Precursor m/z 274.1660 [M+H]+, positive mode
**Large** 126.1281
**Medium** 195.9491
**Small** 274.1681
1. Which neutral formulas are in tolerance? C14H27NS2 (+0.8 ppm), C14H19N5O (-0.9 ppm), C6H21ClFN9 (-1.9 ppm), C9H19F4N5 (+3.9 ppm), C13H23NO5 (+4.0 ppm)
2. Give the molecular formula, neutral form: C14H19N5O
3. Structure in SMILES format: CC1(C)CCN(Cc2nc(-c3ccncn3)no2)CC1
4. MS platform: Orbitrap ID-X
5. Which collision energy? 15% (normalized)
